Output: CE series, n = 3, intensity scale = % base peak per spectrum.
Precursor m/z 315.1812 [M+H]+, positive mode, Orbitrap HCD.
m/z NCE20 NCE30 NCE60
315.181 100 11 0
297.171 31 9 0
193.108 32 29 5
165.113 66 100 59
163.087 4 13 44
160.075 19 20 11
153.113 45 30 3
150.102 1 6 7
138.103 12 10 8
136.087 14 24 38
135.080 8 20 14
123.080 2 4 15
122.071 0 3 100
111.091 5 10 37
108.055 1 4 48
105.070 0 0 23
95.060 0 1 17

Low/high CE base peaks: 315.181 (C17H23N4O2+) / 122.071 (C6H8N3+).
Q: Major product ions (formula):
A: 297.171 C17H21N4O+; 193.108 C9H13N4O+; 165.113 C8H13N4+; 163.087 C9H11N2O+; 160.075 C10H10NO+; 153.113 C7H13N4+; 138.103 C7H12N3+; 136.087 C7H10N3+
Q: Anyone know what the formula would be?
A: C17H22N4O2
Q: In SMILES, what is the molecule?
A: CCn1ncc(C=NNC(=O)COc2cc(C)cc(C)c2)c1C
